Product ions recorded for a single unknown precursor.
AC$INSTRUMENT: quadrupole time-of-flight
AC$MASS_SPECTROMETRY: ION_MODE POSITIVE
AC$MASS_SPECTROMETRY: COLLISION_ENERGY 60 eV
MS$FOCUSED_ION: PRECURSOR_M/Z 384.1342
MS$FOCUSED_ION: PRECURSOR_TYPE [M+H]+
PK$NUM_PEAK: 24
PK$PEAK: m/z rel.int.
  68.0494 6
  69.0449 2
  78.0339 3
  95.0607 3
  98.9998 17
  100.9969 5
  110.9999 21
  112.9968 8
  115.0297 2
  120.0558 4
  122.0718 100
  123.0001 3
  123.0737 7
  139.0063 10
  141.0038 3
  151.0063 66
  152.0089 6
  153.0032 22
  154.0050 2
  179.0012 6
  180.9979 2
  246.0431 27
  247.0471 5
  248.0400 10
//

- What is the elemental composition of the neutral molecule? C18H18ClN7O
- Give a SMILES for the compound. C1CC1c1nc(C(=O)NC2CCCn3ncnc32)nn1-c1ccccc1Cl
